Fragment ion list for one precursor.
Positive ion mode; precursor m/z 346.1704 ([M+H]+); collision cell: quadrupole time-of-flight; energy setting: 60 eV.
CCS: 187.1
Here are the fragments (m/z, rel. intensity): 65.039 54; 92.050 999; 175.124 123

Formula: C17H23N5OS
Name: N-(5-propyl-1,3,4-thiadiazol-2-yl)-1-[(pyridin-3-yl)methyl]piperidine-2-carboxamide
Smiles: CCCc1nnc(NC(=O)C2CCCCN2Cc2cccnc2)s1
